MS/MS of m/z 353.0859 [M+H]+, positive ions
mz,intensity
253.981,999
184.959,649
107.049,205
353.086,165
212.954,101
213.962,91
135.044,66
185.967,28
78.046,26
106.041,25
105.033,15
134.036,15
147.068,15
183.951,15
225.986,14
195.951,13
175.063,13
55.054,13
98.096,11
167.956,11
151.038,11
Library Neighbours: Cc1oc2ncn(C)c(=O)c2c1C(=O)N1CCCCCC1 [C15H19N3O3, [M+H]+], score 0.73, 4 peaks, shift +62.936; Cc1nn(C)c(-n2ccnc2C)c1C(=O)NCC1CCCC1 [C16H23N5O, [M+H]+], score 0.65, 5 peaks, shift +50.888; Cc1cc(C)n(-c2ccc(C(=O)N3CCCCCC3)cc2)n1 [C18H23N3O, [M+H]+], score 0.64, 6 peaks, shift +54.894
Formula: C16H21BrN2O2
Fragments: 253.981 C10H9BrNO2+; 184.959 C7H6BrO+; 107.049 C7H7O+
Diagnostic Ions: 107.049 = hydroxybenzyl
Groups: methoxy; secondary amine; nitrile; benzene ring; aryl bromide
Smiles: COc1cc(CNC2CCCCC2)cc(Br)c1OCC#N
Instrument: Orbitrap ID-X
Collision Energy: merged NCE 20/30/60
